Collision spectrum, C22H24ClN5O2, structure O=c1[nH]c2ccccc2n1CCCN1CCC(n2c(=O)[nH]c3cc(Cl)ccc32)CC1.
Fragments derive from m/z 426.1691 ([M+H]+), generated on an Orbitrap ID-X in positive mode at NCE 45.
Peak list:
strong [>30%]: 175.0866 [C10H11N2O+] / 147.0552 [C8H7N2O+]
weak [<5%]: 119.0604 [C7H7N2+]
